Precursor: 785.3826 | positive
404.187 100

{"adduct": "[2M+Na]+", "neutral_mass": "381.1965", "formula": "C21H24FN5O", "rdbe": "12", "instrument": "Bruker timsTOF Pro 2", "collision_energy": "60 eV", "ccs": "289.3"}
